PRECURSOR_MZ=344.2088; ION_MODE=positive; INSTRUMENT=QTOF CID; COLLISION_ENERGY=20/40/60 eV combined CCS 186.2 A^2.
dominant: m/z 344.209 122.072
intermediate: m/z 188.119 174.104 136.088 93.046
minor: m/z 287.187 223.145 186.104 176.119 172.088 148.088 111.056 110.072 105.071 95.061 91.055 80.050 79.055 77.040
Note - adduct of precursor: [M+H]+
Neutral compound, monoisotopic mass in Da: 343.2008
Which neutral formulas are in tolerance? C18H25N5O2 (+2.0 ppm), C17H30ClN3O2 (-3.3 ppm), C15H29ClF3N3 (+3.8 ppm), C13H26ClN9 (+4.5 ppm); 29 CHNOPSFCl formulas within 10 ppm
Which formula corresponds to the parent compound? C18H25N5O2
Which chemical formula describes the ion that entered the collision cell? C18H26N5O2+
SMILES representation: Cc1ccnc(N2CCC(C3OCCCC3c3nc(C)no3)CC2)n1
Compound: rac-4-methyl-2-{4-[(2R,3S)-3-(3-methyl-1,2,4-oxadiazol-5-yl)oxan-2-yl]piperidin-1-yl}pyrimidine
